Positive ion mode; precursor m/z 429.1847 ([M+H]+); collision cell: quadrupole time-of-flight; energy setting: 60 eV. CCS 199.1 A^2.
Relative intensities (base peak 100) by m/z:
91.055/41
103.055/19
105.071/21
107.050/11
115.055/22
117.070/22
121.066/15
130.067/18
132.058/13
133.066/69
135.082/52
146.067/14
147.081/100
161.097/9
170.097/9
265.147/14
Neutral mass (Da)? 428.1770
Best-matching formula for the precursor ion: C23H29N2O4S+
Best-fit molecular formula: C23H28N2O4S
Double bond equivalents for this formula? 11
Elucidated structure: COc1ccc(C2(C(=O)N3CCc4c(cccc4S(=O)(=O)N(C)C)C3)CCC2)cc1
